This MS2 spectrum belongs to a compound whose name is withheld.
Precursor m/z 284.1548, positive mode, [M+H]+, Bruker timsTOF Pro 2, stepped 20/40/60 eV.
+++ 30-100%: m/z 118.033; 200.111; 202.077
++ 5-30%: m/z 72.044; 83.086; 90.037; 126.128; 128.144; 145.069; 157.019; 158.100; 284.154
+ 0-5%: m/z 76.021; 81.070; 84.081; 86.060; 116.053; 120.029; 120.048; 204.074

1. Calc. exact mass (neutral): 283.1467
2. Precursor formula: C12H22N5OS+
3. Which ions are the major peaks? 202.077 C6H12N5OS+, 200.111 C10H18NOS+, 118.033 C4H8NOS+
4. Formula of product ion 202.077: C6H12N5OS+
5. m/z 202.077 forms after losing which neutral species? C6H10
6. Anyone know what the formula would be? C12H21N5OS
7. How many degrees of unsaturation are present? 5
8. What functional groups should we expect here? amide; thioether
9. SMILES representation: CCN(C(=O)CSc1nnnn1C)C1CCCCC1
